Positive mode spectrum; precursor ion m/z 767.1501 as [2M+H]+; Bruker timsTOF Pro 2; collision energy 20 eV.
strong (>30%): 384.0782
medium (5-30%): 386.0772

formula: C16H18ClN3O4S
